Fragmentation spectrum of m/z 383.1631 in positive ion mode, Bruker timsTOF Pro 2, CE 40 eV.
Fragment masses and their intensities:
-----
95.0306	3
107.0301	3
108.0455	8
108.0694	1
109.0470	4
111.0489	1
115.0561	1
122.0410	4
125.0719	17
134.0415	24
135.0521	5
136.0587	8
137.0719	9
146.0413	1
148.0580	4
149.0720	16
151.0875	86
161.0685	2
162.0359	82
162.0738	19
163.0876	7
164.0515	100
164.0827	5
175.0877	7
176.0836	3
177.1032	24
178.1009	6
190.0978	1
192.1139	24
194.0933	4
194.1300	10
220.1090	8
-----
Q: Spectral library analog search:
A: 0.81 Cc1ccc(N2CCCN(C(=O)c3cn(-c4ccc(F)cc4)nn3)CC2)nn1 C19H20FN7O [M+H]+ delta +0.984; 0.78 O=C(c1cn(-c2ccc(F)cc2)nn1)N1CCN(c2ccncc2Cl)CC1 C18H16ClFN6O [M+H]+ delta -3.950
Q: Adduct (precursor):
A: [M+H]+
Q: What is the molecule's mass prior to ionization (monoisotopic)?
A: 382.1554
Q: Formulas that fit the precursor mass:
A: C16H28FO7P (+0.4 ppm), C19H19FN6O2 (+1.2 ppm), C18H24ClFN4O2 (-3.6 ppm); 107 CHNOPSFCl formulas within 10 ppm
Q: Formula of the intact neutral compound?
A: C19H19FN6O2
Q: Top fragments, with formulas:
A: 194.0933 C9H12N3O2+; 109.0470 C7H6F+
Q: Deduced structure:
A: COc1ccnc(N2CCN(C(=O)c3cn(-c4ccc(F)cc4)nn3)CC2)c1
